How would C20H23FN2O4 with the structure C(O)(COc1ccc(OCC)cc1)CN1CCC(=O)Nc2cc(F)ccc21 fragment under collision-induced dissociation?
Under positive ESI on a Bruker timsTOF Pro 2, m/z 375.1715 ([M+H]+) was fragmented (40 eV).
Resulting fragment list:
peakList = {121.0656: 11, 137.0517: (17, "C7H6FN2+"), 138.0593: (16, "C7H7FN2+"), 139.0673: (14, "C7H8FN2+"), 149.0599: (8, "C9H9O2+"), 150.0597: (6, "C8H7FN2+"), 151.0681: (100, "C8H8FN2+"), 153.0829: (77, "C8H10FN2+"), 164.0747: (11, "C9H9FN2+"), 165.0831: (7, "C9H10FN2+"), 175.0735: 6, 177.0844: (42, "C10H10FN2+"), 178.0910: (78, "C10H11FN2+"), 180.0700: (7, "C9H9FN2O+"), 193.0794: (11, "C10H10FN2O+"), 195.0939: (7, "C10H12FN2O+")}
